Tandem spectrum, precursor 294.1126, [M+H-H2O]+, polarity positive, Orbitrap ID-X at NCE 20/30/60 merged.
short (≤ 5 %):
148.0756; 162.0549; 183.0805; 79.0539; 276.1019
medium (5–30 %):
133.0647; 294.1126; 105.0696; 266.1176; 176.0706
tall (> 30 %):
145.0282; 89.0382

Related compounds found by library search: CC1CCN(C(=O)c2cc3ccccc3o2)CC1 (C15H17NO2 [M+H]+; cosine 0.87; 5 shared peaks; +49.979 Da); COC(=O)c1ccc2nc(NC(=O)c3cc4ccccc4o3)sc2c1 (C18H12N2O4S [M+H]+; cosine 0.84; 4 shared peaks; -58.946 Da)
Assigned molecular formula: C18H17NO4
Assigned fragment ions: 266.1176 C17H16NO2+; 145.0282 C9H5O2+; 133.0647 C9H9O+; 105.0696 C8H9+; 89.0382 C7H5+
SMILES: O=C(NCC(O)(c1ccco1)C1CC1)c1cc2ccccc2o1
